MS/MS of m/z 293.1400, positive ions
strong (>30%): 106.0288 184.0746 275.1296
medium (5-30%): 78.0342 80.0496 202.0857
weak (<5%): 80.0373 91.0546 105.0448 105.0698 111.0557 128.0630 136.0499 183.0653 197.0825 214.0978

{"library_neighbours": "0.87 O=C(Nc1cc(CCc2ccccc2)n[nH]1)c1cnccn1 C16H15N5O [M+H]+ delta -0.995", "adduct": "[M+H]+", "candidate_formulas": "C17H16N4O (+1.1 ppm), C14H25FOS2 (-1.2 ppm), C17H24S2 (+2.7 ppm), C12H16F4N4 (+5.5 ppm), C10H21N4O4P (+9.2 ppm); 23 CHNOPSFCl formulas within 10 ppm", "formula": "C17H16N4O", "fragments": "275.1296 C17H15N4+; 106.0288 C6H4NO+; 78.0342 C5H4N+", "smiles": "c1cccc(CCc2cc(NC(=O)c3cccnc3)[nH]n2)c1", "name": "N-[3-(2-phenylethyl)-1H-pyrazol-5-yl]pyridine-3-carboxamide", "instrument": "Bruker timsTOF Pro 2", "collision_energy": "40 eV", "ccs": "174.0"}
